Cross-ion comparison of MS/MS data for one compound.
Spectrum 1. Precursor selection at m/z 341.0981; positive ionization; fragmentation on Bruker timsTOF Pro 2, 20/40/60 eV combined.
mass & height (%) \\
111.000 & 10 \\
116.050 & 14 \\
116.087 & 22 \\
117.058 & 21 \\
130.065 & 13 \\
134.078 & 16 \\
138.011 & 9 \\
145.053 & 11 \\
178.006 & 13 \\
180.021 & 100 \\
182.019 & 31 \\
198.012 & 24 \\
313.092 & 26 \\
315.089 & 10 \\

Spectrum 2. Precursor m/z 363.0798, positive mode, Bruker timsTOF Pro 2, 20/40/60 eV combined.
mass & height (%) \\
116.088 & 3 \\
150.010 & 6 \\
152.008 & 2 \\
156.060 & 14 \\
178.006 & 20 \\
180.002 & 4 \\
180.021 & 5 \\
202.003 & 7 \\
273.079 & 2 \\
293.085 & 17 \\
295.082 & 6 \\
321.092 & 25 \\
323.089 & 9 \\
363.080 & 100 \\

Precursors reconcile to 340.0908 from 341.0981 as [M+H]+; 340.0906 from 363.0798 as [M+Na]+.
Q: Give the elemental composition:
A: C15H15ClF2N4O
Q: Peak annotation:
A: from the [M+Na]+ precursor, 321.092 C15H15ClFN4O+, 156.060 C6H9F2NNa+
Q: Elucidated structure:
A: O=C(c1cn(-c2ccccc2Cl)nn1)N1CCCCC1C(F)F
